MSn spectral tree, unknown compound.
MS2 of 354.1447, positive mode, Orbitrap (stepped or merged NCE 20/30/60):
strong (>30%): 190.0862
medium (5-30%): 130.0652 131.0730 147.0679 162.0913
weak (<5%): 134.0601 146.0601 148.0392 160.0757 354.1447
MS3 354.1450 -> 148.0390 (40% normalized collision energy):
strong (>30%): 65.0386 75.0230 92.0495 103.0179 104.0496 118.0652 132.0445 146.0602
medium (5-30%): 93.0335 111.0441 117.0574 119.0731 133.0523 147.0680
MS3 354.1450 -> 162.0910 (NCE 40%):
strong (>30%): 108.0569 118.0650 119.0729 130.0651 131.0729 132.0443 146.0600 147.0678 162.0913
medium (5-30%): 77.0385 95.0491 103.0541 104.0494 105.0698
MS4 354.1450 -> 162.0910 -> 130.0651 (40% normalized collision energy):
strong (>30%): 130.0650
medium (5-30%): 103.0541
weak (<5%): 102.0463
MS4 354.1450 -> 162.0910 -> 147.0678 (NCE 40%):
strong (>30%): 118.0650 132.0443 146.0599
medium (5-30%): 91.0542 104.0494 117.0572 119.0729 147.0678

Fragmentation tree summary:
C19H20N3O4+ -(C11H14N2O2)-> C8H6NO2+
C19H20N3O4+ -(C9H8N2O3)-> C10H12NO+ -(CH4O)-> C9H8N+
C19H20N3O4+ -(C9H8N2O3)-> C10H12NO+ -(CH3)-> C9H9NO+
1. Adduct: [M+H]+
2. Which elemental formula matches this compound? C19H19N3O4
3. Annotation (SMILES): COc1cccc(N2CC(NC(=O)c3cccc(C(N)=O)c3)CC2=O)c1
